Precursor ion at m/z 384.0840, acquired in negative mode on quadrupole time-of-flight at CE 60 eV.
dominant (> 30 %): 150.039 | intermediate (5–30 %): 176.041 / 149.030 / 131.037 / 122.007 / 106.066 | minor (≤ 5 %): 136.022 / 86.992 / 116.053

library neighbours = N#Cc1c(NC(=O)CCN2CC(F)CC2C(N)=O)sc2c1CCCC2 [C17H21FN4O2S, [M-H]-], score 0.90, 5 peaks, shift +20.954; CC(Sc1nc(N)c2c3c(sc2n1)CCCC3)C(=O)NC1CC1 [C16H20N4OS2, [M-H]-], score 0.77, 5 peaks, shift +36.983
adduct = [M-H]-
neutral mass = 385.0919
candidate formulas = C19H19N3O2S2 (-1.5 ppm), C12H21F5NO3PS (+3.3 ppm), C11H18ClF2N7O2S (+3.5 ppm), C22H15N3O2S (+7.2 ppm), C14H25ClNO5PS (+8.6 ppm); 152 CHNOPSFCl formulas within 10 ppm
formula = C19H19N3O2S2
fragments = 176.041 C9H8N2S-; 150.039 C8H8NS-; 149.030 C8H7NS-; 136.022 C7H6NS-; 106.066 C7H8N-
rdbe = 12
smiles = O=C(CSCc1nc2sc3c(c2c(=O)[nH]1)CCCC3)Nc1ccccc1
